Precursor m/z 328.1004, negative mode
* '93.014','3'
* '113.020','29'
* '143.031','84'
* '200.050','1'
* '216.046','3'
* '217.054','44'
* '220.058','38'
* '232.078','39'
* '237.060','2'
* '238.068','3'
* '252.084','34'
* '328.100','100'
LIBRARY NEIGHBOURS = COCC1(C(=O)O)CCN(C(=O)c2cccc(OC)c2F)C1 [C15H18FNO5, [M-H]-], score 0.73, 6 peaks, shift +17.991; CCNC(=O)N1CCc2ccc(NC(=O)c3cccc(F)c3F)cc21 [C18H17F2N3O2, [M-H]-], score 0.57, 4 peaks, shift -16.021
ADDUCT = [M-H]-
FORMULA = C15H17F2NO5
PRECURSOR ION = C15H16F2NO5-
FRAGMENTS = 252.084 C13H12F2NO2-, 232.078 C13H11FNO2-, 220.058 C12H8F2NO-, 143.031 C7H5F2O-, 113.020 C6H3F2-
SMILES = COCC1(C(=O)O)CCN(C(=O)c2c(F)ccc(F)c2OC)C1
INSTRUMENT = Bruker timsTOF Pro 2
COLLISION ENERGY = 20 eV
CCS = 182.9
